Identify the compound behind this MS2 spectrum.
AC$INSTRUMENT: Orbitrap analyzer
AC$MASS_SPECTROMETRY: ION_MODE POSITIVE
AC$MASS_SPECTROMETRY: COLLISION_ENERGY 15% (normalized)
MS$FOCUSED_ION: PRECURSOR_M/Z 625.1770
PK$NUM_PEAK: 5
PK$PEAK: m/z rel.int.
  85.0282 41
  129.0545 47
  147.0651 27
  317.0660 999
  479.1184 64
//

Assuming [M+H]+, what neutral mass results? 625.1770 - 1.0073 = 624.1697 Da.
Formula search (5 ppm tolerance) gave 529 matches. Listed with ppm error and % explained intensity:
C21H32N6O14S 0.0 ppm, 100%
C29H36O11S2 -0.3 ppm, 100%
C28H32O16 +1.1 ppm, 100%
Equal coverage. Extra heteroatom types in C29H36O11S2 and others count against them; C28H32O16 stands (+1.1 ppm, RDBE 13).
Subformula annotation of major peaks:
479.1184 C22H23O12+, loss of an anhydro-deoxyhexose (C6H10O4)
317.0660 C16H13O7+, loss of C12H20O9
129.0545 C6H9O3+, loss of C22H24O13
85.0282 C4H5O2+, loss of C24H28O14
Substructures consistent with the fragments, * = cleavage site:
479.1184 *OCC1OC(Oc2c(-c3ccc(O)c(OC)c3)oc3cc(O)cc(O)c3c2=O)C(O)C(O)C1O
317.0660 *Oc1c(-c2ccc(O)c(OC)c2)oc2cc(O)cc(O)c2c1=O
85.0282 *C(C)C(O)C(*)O
ID: COc1cc(-c2oc3cc(O)cc(O)c3c(=O)c2OC2OC(COC3OC(C)C(O)C(O)C3O)C(O)C(O)C2O)ccc1O  FORMULA: C28H32O16
